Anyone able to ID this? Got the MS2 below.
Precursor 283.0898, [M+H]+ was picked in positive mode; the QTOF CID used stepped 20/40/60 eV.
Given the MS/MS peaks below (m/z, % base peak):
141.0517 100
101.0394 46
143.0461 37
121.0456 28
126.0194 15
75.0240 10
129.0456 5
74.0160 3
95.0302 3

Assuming [M+H]+, what neutral mass results? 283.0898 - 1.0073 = 282.0825 Da.
formula_candidates=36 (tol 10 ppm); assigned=C13H12F2N2O3; error=+3.3 ppm; rdbe=8
Assign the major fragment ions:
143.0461 C5H7N2O3+, loss of C8H6F2
141.0517 C8H7F2+, loss of C5H6N2O3
126.0194 C5H4NO3+, loss of C8H9F2N
Possible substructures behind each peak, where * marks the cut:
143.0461 *NC(=O)c1cc(OC)no1
141.0517 *C(C)c1c(F)cccc1F
126.0194 *C(=O)c1cc(OC)no1
Spectrum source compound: COc1cc(C(=O)NC(C)c2c(F)cccc2F)on1, C13H12F2N2O3.
